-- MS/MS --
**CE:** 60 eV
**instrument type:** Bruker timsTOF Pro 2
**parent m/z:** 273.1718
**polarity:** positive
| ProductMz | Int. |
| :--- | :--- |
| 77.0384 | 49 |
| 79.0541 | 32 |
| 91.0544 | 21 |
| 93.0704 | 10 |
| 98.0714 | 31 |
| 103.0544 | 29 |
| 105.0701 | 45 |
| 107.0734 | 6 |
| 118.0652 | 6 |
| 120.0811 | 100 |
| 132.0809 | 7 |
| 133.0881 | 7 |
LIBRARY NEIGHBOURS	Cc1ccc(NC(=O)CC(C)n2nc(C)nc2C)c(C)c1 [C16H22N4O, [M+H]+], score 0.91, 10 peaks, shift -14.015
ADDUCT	[M+H]+
FORMULA	C15H20N4O
RDBE	8
GROUPS	amide; benzene ring
SMILES	Cc1ccc(NC(=O)CCn2nc(C)nc2C)c(C)c1
NAME	3-(3,5-dimethyl-1H-1,2,4-triazol-1-yl)-N-(2,4-dimethylphenyl)propanamide
